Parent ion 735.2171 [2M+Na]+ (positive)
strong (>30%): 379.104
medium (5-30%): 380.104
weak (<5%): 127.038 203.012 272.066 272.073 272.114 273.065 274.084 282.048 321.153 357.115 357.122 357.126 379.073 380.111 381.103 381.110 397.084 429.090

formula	C14H20N4O5S
smiles	Cn1cc(S(=O)(=O)N2CCCC2C(=O)NC2CC2)c(=O)n(C)c1=O
instrument	Bruker timsTOF Pro 2
collision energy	stepped 20/40/60 eV
